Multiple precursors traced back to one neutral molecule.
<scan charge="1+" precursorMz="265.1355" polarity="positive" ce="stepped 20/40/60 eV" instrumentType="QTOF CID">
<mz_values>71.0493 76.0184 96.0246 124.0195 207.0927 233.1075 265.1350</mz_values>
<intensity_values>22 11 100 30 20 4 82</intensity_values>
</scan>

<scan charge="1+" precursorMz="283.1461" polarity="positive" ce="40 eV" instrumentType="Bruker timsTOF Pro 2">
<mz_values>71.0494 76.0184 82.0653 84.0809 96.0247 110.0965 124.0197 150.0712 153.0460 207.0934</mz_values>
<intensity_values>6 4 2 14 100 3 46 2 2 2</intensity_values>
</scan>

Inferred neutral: 282.1388 from 265.1355 as [M+H-H2O]+, 282.1388 from 283.1461 as [M+H]+
Q: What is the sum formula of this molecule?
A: C14H19FN2O3
Q: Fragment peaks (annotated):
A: from the [M+H]+ precursor, 124.0197 C6H3FNO+; 96.0247 C5H3FN+; 84.0809 C5H10N+; 76.0184 C5H2N+; 71.0494 C4H7O+
Q: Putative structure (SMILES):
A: COCC1CN(C(=O)c2ccc(F)cn2)CC(C)(C)O1
Q: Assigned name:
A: 4-(5-fluoropyridine-2-carbonyl)-6-(methoxymethyl)-2,2-dimethylmorpholine
